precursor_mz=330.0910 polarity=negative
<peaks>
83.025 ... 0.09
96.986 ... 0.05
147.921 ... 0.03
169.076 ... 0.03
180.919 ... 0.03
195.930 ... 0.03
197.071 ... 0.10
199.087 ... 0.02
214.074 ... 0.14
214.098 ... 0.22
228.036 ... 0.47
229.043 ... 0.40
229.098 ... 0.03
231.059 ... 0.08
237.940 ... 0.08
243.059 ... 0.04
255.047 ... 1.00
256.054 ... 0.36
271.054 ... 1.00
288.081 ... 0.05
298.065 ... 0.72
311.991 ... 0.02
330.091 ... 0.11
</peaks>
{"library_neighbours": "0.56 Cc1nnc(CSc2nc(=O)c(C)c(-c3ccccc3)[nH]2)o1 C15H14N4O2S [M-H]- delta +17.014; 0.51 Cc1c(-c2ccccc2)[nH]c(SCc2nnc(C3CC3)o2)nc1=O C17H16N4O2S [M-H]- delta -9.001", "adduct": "[M-H]-", "formula": "C16H17N3O3S", "smiles": "COc1cccc2c1N(C(=O)c1csc(NC(C)=O)n1)CCC2", "instrument": "Orbitrap ID-X", "collision_energy": "30% (normalized)"}
